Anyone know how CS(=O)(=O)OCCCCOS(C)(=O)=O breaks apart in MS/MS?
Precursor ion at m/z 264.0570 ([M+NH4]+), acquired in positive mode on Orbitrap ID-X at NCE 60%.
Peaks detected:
strong (>30%): 55.0541 [C4H7+]
medium (5-30%): 58.0651 61.0104
